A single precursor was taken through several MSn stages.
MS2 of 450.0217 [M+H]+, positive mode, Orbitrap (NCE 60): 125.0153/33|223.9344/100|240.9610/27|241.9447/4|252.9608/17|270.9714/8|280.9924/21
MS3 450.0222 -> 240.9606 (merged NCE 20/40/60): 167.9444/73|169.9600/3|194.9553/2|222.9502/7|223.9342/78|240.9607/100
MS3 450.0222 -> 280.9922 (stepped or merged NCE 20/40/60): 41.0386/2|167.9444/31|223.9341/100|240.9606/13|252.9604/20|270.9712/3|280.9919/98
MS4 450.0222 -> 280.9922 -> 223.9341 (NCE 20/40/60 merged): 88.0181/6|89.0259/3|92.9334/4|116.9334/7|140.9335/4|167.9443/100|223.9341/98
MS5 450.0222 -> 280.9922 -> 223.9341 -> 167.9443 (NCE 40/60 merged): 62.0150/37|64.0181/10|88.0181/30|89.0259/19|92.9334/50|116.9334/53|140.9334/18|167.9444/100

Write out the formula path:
C19H18BrClN3O3+ -(C11H12ClNO)-> C8H6BrN2O2+
C19H18BrClN3O3+ -(C8H8ClNO)-> C11H10BrN2O2+ -(C3H7N)-> C8H3BrNO2+ -(C2O2)-> C6H3BrN+
Elemental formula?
C19H17BrClN3O3
Connectivity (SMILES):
O=C(CCCn1c(=O)[nH]c2ccc(Br)cc2c1=O)NCc1cccc(Cl)c1
